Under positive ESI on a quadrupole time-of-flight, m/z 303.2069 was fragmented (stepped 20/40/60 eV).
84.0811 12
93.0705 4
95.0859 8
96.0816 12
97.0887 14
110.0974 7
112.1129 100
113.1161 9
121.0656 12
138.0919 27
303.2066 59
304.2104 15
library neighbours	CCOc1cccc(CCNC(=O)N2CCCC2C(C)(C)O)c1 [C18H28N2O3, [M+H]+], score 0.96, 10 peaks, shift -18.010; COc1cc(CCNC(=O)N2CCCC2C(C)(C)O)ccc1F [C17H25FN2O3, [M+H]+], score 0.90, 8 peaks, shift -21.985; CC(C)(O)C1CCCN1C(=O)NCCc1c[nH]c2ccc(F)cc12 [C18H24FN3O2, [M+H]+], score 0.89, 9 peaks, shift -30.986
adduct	[M+H-H2O]+
neutral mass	320.2100
formula	C18H28N2O3
smiles	C(=O)(NCCc1ccccc1OCC)N1CCCC1C(C)(C)O
name	N-[2-(2-ethoxyphenyl)ethyl]-2-(2-hydroxypropan-2-yl)pyrrolidine-1-carboxamide
